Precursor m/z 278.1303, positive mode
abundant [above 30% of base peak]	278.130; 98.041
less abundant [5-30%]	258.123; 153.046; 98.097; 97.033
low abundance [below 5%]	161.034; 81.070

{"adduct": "[M+H]+", "candidate_formulas": "C6H18ClF2N7O (+0.3 ppm), C14H16FN3O2 (+1.3 ppm), C11H17F2N3O3 (-2.8 ppm), C13H21ClFNO2 (-5.3 ppm); 17 CHNOPSFCl formulas within 10 ppm", "formula": "C14H16FN3O2", "precursor_ion": "C14H17FN3O2+", "smiles": "O=C1CN(C(=O)c2ccncc2F)C2CCCCC2N1", "instrument": "Bruker timsTOF Pro 2", "collision_energy": "stepped 20/40/60 eV", "ccs": "244.1"}
